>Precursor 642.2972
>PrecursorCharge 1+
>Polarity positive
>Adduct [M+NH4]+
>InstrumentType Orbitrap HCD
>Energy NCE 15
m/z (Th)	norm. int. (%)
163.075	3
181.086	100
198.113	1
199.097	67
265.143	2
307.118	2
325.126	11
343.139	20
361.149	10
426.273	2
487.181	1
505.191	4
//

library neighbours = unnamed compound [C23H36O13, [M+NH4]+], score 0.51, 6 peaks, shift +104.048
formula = C27H44O16
fragments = 505.191 C22H33O13+; 361.149 C16H25O9+; 343.139 C16H23O8+; 199.097 C10H15O4+; 181.086 C10H13O3+
class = Lipids and lipid-like molecules > Prenol lipids > Terpene glycosides
np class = Terpenoids; Monoterpenoids; Iridoids monoterpenoids
smiles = O(C(=O)CC(C)C)C1OC=C(COC2OC(COC3OC(CO)C(O)C(O)C3O)C(O)C(O)C2O)C2CC(O)C(CO)C12
name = Kanokoside D
reported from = Valeriana officinalis, Valeriana fauriei
